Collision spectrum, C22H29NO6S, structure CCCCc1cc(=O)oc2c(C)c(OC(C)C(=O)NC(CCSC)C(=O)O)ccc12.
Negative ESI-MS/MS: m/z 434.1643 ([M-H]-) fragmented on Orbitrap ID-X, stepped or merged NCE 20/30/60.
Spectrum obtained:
strong (>30%): 231.101 [C14H15O3-]
medium (5-30%): 160.052 [C10H8O2-] 188.047 [C11H8O3-]
weak (<5%): 189.054 [C11H9O3-] 434.164
